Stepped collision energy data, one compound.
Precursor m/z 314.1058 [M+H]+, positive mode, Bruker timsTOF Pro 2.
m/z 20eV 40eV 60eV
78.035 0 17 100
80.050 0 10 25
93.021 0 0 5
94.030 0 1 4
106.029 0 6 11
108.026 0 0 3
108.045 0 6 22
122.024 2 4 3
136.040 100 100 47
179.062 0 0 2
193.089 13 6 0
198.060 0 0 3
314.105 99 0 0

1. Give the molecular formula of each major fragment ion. 136.040 C7H6NO2+, 108.045 C6H6NO+
2. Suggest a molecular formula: C15H12FN5O2
3. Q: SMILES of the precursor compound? COc1ncccc1C(=O)Nc1cc(-c2nc[nH]n2)ccc1F
